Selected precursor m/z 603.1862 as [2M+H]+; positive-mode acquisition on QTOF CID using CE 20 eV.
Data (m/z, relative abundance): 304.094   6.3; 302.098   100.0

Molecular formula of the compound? C12H16FN3O3S. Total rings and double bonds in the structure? 6.
